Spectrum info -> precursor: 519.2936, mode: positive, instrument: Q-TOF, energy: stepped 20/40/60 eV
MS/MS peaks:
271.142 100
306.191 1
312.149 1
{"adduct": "[2M+Na]+", "formula": "C14H20N2O2", "fragments": "271.142 C14H20N2NaO2+"}
